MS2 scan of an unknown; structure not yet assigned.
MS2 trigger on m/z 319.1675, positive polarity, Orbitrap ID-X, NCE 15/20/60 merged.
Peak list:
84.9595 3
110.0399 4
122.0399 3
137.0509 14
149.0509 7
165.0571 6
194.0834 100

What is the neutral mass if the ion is [M+H]+? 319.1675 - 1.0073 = 318.1602 Da.
Formula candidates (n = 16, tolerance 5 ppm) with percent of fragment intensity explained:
C15H19FN6O -0.7 ppm, 98%
C18H18N6 +2.9 ppm, 77%
C10H22N8O2S +5.0 ppm, 76%
We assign C15H19FN6O, which fits the MS/MS peaks best (-0.7 ppm; RDBE = 9).
Annotated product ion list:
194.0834 C8H9FN5+, loss of C7H11NO
165.0571 C7H6FN4+, loss of C8H14N2O
For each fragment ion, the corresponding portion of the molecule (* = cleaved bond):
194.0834 *NCc1nnnn1-c1ccc(F)cc1
165.0571 *c1nnnn1-c1ccc(F)cc1
The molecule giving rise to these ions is O=C(NCc1nnnn1-c1ccc(F)cc1)NC1CCCCC1 (C15H19FN6O).
